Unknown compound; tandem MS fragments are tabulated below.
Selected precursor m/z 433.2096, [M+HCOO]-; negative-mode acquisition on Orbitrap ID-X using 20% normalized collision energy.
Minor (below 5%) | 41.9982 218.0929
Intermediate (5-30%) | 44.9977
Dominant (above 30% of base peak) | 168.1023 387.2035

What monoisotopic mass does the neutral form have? 388.2111
Which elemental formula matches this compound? C20H28N4O4
Double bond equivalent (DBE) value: 9
Which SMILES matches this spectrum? O=C(NCC1(O)CCCCCC1)Nc1ccc2nc(N3CCOCC3)oc2c1
